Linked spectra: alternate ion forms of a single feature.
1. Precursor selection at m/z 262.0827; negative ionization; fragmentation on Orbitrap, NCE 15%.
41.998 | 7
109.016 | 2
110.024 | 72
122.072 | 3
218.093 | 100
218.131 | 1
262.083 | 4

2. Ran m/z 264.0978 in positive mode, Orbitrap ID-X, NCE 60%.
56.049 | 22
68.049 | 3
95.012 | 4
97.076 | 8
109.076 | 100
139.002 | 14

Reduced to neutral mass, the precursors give 263.0900 from 262.0827 as [M-H]-, 263.0905 from 264.0978 as [M+H]+.
Q: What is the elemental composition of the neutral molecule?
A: C12H13N3O4
Q: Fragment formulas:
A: from the [M+H]+ precursor, 139.002 C6H3O4+; 109.076 C6H9N2+; 97.076 C5H9N2+; 95.012 C5H3O2+; 68.049 C4H6N+
Q: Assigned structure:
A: Cc1c(CNC(=O)c2ccc(C(=O)O)o2)cnn1C
